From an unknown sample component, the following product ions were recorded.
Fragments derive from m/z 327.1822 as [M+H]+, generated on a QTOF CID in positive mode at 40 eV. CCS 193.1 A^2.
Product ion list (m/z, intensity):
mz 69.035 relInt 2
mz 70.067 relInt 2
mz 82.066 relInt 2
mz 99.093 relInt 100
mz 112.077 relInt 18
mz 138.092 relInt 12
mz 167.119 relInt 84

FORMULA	C18H22N4O2
GROUPS	amide, tertiary amine, nitrile, benzene ring, piperazine
NAME	N-(4-cyanophenyl)-3-(4-cyclopropanecarbonylpiperazin-1-yl)propanamide
SMILES	N#Cc1ccc(NC(=O)CCN2CCN(C(=O)C3CC3)CC2)cc1
